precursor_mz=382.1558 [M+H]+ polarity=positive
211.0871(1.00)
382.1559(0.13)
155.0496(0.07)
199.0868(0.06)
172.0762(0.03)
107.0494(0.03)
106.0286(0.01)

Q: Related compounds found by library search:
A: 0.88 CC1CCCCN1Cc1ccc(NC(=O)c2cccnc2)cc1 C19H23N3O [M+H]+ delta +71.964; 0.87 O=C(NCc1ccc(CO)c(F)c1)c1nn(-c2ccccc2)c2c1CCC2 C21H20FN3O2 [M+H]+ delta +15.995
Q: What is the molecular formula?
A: C24H19N3O2
Q: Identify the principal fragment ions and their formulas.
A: 211.0871 C13H11N2O+; 199.0868 C12H11N2O+; 172.0762 C11H10NO+; 155.0496 C11H7O+
Q: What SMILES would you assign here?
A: O=C(Nc1ccc(CNC(=O)c2cccc3ccccc23)cc1)c1ccncc1
Q: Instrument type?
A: Bruker timsTOF Pro 2
Q: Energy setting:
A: 20 eV
Q: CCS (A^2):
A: 184.0
